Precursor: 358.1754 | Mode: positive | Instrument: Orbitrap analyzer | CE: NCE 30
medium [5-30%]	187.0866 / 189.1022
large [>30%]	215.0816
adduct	[M+H]+
candidate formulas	C15H27F3NO3P (+0.2 ppm), C11H27N5O6S (-0.2 ppm), C19H23N3O4 (-2.1 ppm), C19H26ClF2NO (+2.9 ppm), C13H28ClN3O6 (+4.1 ppm); 26 CHNOPSFCl formulas within 5 ppm
formula	C19H23N3O4
fragments	215.0816 C12H11N2O2+; 189.1022 C11H13N2O+; 187.0866 C11H11N2O+
smiles	COc1ccccc1-c1nn(C)cc1C(=O)NC1CCC(C(=O)O)CC1
